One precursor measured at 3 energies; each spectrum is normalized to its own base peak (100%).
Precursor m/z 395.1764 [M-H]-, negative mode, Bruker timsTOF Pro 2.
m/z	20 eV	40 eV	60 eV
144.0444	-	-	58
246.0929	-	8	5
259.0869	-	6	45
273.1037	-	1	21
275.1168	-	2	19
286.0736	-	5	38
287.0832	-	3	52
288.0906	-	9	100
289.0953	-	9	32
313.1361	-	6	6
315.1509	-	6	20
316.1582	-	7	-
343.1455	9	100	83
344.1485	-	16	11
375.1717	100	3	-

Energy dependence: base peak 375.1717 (C23H23N2O3-) at low CE -> 288.0906 (C18H12N2O2-) at high CE.
Formula	C23H25FN2O3
Smiles	c1(NC(=O)C(C)(OC)c2ccccc2F)ccc2c(c1)CCC(=O)N2CC1CC1
